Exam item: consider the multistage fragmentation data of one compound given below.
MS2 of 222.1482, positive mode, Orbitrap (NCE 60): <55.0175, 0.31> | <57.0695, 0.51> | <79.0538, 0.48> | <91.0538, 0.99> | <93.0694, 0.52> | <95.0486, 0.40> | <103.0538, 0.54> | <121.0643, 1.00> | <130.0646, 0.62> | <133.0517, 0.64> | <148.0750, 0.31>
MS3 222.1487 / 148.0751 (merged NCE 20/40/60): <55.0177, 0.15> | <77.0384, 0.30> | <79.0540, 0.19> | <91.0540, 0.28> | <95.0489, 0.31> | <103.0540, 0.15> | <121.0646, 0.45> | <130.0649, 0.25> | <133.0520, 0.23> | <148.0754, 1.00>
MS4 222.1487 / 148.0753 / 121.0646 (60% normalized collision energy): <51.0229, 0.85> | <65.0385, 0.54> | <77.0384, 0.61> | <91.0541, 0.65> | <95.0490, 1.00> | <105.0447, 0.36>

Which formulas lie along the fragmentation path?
C13H20NO2+, minus C4H10O gives C9H10NO+, minus CHN gives C8H9O+
Q: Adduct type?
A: [M+H-H2O]+
Q: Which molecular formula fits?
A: C13H21NO3
Q: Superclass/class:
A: Benzenoids > Benzene and substituted derivatives > Benzyl alcohols
Q: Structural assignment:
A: CC(C)(C)NCC(O)c1ccc(O)c(CO)c1
Q: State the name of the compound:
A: Salbutamol
